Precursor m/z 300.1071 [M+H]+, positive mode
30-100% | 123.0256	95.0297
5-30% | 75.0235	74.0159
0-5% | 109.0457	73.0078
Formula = C14H18FNO3S
Precursor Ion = C14H19FNO3S+
Fragments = 95.0297 C6H4F+, 75.0235 C6H3+
Rdbe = 6
Groups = amide, sulfone, benzene ring, aryl fluoride
Smiles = CCCN(C(=O)c1ccccc1F)C1CCS(=O)(=O)C1
Instrument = Bruker timsTOF Pro 2
Collision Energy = 60 eV
Ccs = 161.1
